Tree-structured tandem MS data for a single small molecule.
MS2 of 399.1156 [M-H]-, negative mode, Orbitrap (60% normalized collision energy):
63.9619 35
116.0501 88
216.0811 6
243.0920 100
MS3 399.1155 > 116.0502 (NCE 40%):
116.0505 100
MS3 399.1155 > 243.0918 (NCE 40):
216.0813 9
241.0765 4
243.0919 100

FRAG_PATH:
C24H19N2O2S- -(C16H13NO2S)-> C8H6N-
C24H19N2O2S- -(C7H8O2S)-> C17H11N2-
Which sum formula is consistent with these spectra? C24H20N2O2S
Proposed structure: O=S(=O)(Cc1ccccc1)N1C=Cc2ccccc2C1c1c[nH]c2ccccc12
Compound: IBR2
